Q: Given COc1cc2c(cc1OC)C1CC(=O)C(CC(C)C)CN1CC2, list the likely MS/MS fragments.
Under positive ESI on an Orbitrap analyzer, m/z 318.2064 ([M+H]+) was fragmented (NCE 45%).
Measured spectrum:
LARGE: 191.107 [C12H15O2+], 220.133 [C13H18NO2+], 165.091 [C10H13O2+] | MEDIUM: 160.088 [C11H12O+], 192.102 [C11H14NO2+], 150.067 [C9H10O2+], 176.083 [C11H12O2+], 205.110 [C12H15NO2+], 81.070 [C6H9+], 318.206 [C19H28NO3+], 177.091 [C11H13O2+], 179.107 [C11H15O2+]
